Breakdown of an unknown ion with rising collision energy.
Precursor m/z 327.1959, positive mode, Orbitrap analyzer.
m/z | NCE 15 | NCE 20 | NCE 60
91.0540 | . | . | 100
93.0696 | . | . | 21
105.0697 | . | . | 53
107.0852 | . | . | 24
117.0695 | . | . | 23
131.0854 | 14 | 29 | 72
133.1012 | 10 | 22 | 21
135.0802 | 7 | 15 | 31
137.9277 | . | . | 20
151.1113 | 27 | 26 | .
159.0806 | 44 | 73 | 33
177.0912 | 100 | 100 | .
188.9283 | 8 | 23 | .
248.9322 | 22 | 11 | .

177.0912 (C11H13O2+) is most intense at low collision energy but is overtaken by 91.0540 (C7H7+) at high collision energy.
Which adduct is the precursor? [M+H]+
Formula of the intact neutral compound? C21H26O3
Structure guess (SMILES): COc1cc(C)c(C=CC(C)=CC=CC(C)=CC(=O)O)c(C)c1C
Compound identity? Acitretin
